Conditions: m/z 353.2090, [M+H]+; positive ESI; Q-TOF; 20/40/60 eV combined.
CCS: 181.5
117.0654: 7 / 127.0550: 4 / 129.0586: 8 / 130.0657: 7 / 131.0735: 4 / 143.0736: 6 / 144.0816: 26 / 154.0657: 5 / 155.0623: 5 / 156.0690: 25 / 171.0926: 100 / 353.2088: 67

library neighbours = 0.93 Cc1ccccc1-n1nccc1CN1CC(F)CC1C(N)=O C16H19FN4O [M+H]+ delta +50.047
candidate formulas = C21H27F3O (+0.9 ppm), C19H24N6O (+1.6 ppm), C21H30F2S (-5.4 ppm), C18H31F3OS (-8.7 ppm); 37 CHNOPSFCl formulas within 10 ppm
formula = C19H24N6O
fragments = 171.0926 C11H11N2+; 156.0690 C10H8N2+; 155.0623 C10H7N2+; 154.0657 C11H8N+
smiles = COC1CN(Cc2ccnn2-c2ccccc2C)CC1c1cn(C)nn1
